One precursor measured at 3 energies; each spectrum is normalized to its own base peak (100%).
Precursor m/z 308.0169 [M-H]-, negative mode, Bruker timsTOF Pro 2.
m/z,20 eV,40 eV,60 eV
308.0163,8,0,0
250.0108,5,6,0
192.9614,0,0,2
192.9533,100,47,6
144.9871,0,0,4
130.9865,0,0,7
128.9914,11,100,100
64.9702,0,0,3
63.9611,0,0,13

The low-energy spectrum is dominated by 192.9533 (C6H3ClFO2S-), the high-energy spectrum by 128.9914 (C6H3ClF-).
{"formula": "C11H13ClFNO4S", "smiles": "C(=O)(O)CN(CCC)S(=O)(=O)c1ccc(F)c(Cl)c1"}
